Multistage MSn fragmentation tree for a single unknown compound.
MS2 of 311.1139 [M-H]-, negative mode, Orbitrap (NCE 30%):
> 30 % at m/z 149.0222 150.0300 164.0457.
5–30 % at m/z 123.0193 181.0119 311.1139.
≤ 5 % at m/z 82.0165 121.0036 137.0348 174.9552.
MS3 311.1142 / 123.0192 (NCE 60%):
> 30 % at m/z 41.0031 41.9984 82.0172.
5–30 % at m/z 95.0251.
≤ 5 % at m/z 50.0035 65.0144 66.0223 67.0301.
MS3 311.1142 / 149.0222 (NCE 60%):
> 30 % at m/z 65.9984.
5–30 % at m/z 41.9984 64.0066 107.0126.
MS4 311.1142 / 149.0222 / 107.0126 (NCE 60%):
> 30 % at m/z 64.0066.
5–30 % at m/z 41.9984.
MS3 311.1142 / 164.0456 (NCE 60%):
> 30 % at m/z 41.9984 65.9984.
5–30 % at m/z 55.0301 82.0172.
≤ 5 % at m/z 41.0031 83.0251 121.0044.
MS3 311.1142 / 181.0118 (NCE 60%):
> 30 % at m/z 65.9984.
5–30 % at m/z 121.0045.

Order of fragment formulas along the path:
C16H15N4O3-, minus C10H12NO gives C6H3N3O2-, minus C2H2O gives C4HN3O-
C16H15N4O3-, minus C9H9NO gives C7H6N3O2-
Q: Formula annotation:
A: C16H16N4O3
Q: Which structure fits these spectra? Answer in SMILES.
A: Cc1cccc(C)c1NC(=O)Cn1cnc2onc(C)c2c1=O
Q: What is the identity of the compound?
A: N-(2,6-DIMETHYLPHENYL)-2-{3-METHYL-4-OXO-4H,5H-[1,2]OXAZOLO[5,4-D]PYRIMIDIN-5-YL}ACETAMIDE
